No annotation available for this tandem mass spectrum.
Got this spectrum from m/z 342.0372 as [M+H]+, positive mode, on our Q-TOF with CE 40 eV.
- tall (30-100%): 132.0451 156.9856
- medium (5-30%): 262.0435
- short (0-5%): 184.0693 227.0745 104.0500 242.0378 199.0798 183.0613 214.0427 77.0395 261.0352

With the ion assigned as [M+H]+, the free molecule has mass 342.0372 - 1.0073 = 341.0299.
Got 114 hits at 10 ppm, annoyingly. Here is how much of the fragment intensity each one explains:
C9H8F4N5O3P -0.5 ppm, 100%
C10H8ClF4N5O2 -1.0 ppm, 100%
C13H12FN3O3S2 -1.4 ppm, 100%
C14H16NO3PS2 -2.9 ppm, 100%
C15H13ClFNO3S +3.1 ppm, 100%
Spectrum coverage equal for C15H13ClFNO3S and C9H8F4N5O3P. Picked C15H13ClFNO3S, +3.1 ppm, RDBE 9.
Observed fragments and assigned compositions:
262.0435 C14H10ClFNO+, loss of CH4O2S
227.0745 C14H10FNO+, loss of CH4ClO2S
156.9856 C7H3ClFO+, loss of C8H11NO2S
Candidate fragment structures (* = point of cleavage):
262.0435 *Cc1cccc(NC(=O)c2ccc(Cl)cc2F)c1
227.0745 *Cc1cccc(NC(=O)c2ccc(*)cc2F)c1
156.9856 *C(=O)c1ccc(Cl)cc1F
The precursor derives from 4-chloro-2-fluoro-N-[3-(methanesulfonylmethyl)phenyl]benzamide (C15H13ClFNO3S), SMILES CS(=O)(=O)Cc1cccc(NC(=O)c2ccc(Cl)cc2F)c1.
